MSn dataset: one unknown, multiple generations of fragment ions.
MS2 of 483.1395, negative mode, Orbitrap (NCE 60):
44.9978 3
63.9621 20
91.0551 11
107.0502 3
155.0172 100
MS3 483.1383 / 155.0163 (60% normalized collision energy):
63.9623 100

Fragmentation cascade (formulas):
C25H24FN2O5S-, minus C18H17FN2O3 gives C7H7O2S-
By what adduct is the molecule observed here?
[M+HCOO]-
Assigned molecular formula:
C24H23FN2O3S
Report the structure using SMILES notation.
Cc1ccc(S(=O)(=O)N2CCCc3cc(NC(=O)Cc4ccc(F)cc4)ccc32)cc1
